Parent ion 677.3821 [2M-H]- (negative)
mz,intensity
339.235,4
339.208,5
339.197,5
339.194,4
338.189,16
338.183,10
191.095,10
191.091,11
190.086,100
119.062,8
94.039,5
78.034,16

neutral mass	339.1947
formula	C20H25N3O2
fragments	338.189 C20H24N3O2-; 190.086 C11H12NO2-; 119.062 C7H7N2-; 78.034 C5H4N-
smiles	C1(c2ccncc2)CCCN1C(=O)NC(C)CCc1ccc(O)cc1
instrument	Bruker timsTOF Pro 2
collision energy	60 eV
ccs	263.6
